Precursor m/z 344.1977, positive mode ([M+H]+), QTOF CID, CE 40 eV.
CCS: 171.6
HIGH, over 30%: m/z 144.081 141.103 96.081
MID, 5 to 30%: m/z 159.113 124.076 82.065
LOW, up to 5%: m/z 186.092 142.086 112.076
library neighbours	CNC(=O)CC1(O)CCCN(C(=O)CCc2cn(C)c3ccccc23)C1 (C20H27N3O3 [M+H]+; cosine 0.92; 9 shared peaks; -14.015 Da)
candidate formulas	C19H25N3O3 (+2.4 ppm), C15H31ClFNO4 (-6.2 ppm), C16H26F5NO (-8.8 ppm); 39 CHNOPSFCl formulas within 10 ppm
formula	C19H25N3O3
fragments	186.092 C12H12NO+, 159.113 C7H15N2O2+, 144.081 C10H10N+, 141.103 C7H13N2O+, 124.076 C7H10NO+, 112.076 C6H10NO+, 96.081 C6H10N+, 82.065 C5H8N+
smiles	c12cccc(C)c1[nH]cc2CCC(=O)N1CCCC(O)(CC(N)=O)C1
